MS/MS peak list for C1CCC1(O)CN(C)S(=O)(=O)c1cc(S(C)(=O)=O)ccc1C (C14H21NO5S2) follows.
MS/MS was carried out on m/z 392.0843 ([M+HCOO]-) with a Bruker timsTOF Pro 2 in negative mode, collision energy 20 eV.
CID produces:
169.032 | 5 [C8H9O2S-]
185.028 | 64
232.994 | 53 [C8H9O4S2-]
254.084 | 9
262.021 | 36 [C9H12NO4S2-]
267.093 | 8
282.116 | 70
346.078 | 100 [C14H20NO5S2-]
Collision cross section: 195.5
